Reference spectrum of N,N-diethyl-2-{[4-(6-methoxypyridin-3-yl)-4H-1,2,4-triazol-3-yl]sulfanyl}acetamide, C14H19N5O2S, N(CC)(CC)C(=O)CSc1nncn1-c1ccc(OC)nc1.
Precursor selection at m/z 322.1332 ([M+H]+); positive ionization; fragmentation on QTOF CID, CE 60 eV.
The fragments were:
mz:167.028 | y:100; mz:152.004 | y:76; mz:135.002 | y:18; mz:124.010 | y:16; mz:118.069 | y:11 | annotation:C5H12NS+; mz:177.077 | y:7 | annotation:C8H9N4O+; mz:112.022 | y:6 | annotation:C5H6NS+; mz:169.024 | y:5
Ion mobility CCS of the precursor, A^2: 176.2
